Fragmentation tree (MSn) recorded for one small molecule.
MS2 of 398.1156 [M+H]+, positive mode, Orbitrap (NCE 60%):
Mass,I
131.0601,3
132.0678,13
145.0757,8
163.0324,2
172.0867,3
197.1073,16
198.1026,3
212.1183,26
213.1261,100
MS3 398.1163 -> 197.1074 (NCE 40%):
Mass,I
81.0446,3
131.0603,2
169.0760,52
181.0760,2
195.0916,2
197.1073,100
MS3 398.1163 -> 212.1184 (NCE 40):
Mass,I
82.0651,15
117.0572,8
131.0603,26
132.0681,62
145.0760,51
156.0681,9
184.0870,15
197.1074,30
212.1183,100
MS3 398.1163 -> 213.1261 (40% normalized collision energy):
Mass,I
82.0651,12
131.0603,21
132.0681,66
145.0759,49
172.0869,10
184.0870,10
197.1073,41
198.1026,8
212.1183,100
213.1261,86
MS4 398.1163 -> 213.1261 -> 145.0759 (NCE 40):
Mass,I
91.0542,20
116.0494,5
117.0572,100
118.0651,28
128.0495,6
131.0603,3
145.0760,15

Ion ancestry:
C20H20N3O4S+ -(C7H7NO4S)-> C13H13N2+
C20H20N3O4S+ -(C7H6O4S)-> C13H14N3+
C20H20N3O4S+ -(C7H5O4S)-> C13H15N3+
formula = C20H19N3O4S
smiles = O=S(=O)(Nc1ccccc1-c1cn2c(n1)CCCC2)c1ccc2c(c1)OCO2
